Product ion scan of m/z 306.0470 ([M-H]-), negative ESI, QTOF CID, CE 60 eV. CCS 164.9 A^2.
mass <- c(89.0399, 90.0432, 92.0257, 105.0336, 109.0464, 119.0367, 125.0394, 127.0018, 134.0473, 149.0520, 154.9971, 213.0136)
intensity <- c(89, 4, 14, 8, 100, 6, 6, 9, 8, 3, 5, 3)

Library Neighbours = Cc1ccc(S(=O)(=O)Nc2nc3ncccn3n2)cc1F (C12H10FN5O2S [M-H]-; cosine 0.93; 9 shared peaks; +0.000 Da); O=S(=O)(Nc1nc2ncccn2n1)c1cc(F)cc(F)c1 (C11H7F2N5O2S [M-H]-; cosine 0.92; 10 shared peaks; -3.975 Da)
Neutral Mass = 307.0539
Candidate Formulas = C12H10FN5O2S (+1.1 ppm), C11H12ClF2N3O3 (+2.4 ppm), C12H7F2N5O3 (+8.4 ppm), C9H14FN5O2S2 (-9.8 ppm); 61 CHNOPSFCl formulas within 10 ppm
Formula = C12H10FN5O2S
Fragments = 127.0018 C6H4FS-, 109.0464 C7H6F-, 89.0399 C7H5-
Groups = sulfonamide, benzene ring, pyrimidine, aryl fluoride
Smiles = Cc1c(F)cccc1S(=O)(=O)Nc1nc2ncccn2n1
